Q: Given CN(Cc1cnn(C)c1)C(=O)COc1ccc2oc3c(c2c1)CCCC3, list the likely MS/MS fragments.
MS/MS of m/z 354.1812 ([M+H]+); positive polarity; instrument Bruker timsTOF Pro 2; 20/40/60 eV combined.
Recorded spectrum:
#ProductMz Abundance
95.061 100
124.087 4
171.081 8
173.096 3
201.091 26
229.086 10
244.133 3
272.128 25
354.181 7
